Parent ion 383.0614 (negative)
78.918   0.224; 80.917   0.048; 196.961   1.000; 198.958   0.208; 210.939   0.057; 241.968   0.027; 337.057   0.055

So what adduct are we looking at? [M+HCOO]-. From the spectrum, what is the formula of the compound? C15H19BrN2O2. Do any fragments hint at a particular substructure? 78.918 = bromide. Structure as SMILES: CC1(C)NCCC1NC(=O)C1COc2ccc(Br)cc21. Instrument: Bruker timsTOF Pro 2. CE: 40 eV. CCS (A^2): 180.9.
